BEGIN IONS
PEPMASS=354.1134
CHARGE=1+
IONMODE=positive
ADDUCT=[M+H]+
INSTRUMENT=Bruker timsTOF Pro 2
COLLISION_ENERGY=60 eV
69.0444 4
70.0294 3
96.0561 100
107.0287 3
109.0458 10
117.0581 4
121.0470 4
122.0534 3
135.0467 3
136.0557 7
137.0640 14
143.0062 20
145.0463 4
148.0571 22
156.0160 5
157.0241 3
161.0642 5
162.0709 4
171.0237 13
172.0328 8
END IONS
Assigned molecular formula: C15H17ClFN5O2
Peaks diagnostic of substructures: 109.0458 = fluorobenzyl
Structural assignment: Cn1cnc(CNC(=O)N2CCOC(c3ccc(F)c(Cl)c3)C2)n1
Chemical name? 2-(3-chloro-4-fluorophenyl)-N-[(1-methyl-1H-1,2,4-triazol-3-yl)methyl]morpholine-4-carboxamide
